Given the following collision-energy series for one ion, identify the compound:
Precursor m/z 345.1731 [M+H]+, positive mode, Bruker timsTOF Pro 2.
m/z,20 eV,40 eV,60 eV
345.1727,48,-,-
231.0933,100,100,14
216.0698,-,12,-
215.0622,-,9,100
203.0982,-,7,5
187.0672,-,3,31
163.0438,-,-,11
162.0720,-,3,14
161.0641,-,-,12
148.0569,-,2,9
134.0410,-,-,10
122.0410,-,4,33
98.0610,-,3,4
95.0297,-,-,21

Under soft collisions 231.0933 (C13H12FN2O+) leads; under hard collisions 215.0622 (C12H8FN2O+) leads.
1. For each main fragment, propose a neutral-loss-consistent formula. 231.0933 C13H12FN2O+, 216.0698 C12H9FN2O+, 215.0622 C12H8FN2O+, 187.0672 C11H8FN2+, 95.0297 C6H4F+
2. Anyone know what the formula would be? C18H21FN4O2
3. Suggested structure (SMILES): CC(C)c1c(C(=O)N2CCC(C(N)=O)C2)cnn1-c1ccc(F)cc1
